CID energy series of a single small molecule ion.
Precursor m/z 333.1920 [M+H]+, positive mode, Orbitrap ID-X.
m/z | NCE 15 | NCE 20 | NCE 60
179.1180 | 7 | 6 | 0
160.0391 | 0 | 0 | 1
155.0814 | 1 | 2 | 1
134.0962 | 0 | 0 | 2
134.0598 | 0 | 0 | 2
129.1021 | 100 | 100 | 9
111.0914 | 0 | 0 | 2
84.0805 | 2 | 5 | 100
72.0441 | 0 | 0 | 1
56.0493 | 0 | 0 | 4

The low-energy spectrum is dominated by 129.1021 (C6H13N2O+), the high-energy spectrum by 84.0805 (C5H10N+).
1. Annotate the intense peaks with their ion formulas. 129.1021 C6H13N2O+, 84.0805 C5H10N+
2. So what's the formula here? C17H24N4O3
3. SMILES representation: CN(C)C(=O)c1ccc(CNC(=O)NC2CCCCNC2=O)cc1
4. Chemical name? N,N-dimethyl-4-({[(2-oxoazepan-3-yl)carbamoyl]amino}methyl)benzamide
